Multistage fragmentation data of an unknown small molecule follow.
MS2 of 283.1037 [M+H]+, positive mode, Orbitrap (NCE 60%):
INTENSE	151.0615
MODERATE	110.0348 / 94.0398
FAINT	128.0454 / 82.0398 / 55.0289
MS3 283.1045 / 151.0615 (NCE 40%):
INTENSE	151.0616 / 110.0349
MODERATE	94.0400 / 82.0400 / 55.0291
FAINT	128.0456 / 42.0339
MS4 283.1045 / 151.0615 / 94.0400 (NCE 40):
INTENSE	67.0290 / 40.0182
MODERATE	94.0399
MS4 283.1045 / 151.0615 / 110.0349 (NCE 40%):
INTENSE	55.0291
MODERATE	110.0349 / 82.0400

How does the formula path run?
C11H15N4O5+, minus C5H8O4 gives C6H7N4O+, minus C2H3NO gives C4H4N3+
C11H15N4O5+, minus C5H8O4 gives C6H7N4O+, minus C2H3N gives C4H4N3O+
Formula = C11H14N4O5
Name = 1-Methylinosine
Smiles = Cn1cnc2c(ncn2C2OC(CO)C(O)C2O)c1=O
